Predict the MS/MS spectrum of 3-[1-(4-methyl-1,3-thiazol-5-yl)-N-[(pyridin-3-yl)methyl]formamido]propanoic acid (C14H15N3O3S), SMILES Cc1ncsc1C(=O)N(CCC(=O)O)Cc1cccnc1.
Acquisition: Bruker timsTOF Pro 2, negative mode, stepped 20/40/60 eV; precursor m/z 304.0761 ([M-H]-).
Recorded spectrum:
• 70.9950 (17)
• 98.0064 (42) <C4H4NS->
• 105.0462 (8) <C6H5N2->
• 133.0396 (16) <C7H5N2O->
• 161.0818 (2)
• 232.0548 (100) <C11H10N3OS->
• 304.0755 (3) <C14H14N3O3S->
